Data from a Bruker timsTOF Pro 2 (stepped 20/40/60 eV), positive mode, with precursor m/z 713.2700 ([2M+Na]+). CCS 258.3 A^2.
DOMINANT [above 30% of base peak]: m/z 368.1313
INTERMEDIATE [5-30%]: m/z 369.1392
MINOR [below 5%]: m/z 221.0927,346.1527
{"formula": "C17H17F2N5O"}
